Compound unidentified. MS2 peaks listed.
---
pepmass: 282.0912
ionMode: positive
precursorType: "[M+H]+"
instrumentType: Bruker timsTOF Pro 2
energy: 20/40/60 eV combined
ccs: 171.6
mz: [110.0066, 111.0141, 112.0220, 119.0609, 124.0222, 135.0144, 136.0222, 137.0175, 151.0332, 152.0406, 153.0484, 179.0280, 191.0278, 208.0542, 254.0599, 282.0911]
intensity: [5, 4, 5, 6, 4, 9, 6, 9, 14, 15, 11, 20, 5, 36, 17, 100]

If [M+H]+ is correct, the neutral compound is 282.0912 - 1.0073 = 281.0839 Da.
How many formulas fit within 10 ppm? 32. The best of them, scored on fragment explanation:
C12H15N3O3S +1.8 ppm, 100%
C11H17ClFNO4 +3.2 ppm, 77%
C10H17FNO5P +3.9 ppm, 77%
C9H13F2N3O5 +5.7 ppm, 63%
C10H12FN7S -7.0 ppm, 90%
Given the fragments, C12H15N3O3S is the most plausible formula (+1.8 ppm; RDBE 7).
The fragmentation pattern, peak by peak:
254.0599 C10H12N3O3S+, loss of ethylene (C2H4)
208.0542 C9H10N3OS+, loss of C3H6O2
179.0280 C8H7N2OS+, loss of C4H9NO2
153.0484 C7H9N2S+, loss of C5H7NO3
152.0406 C7H8N2S+, loss of C5H8NO3
151.0332 C7H7N2S+, loss of C5H9NO3
137.0175 C6H5N2S+, loss of C6H11NO3
136.0222 C7H6NS+, loss of C5H10N2O3
135.0144 C7H5NS+, loss of C5H11N2O3
Best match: CCOC(=O)CNC(=O)c1cc2c(C)nn(C)c2s1 [C12H15N3O3S]
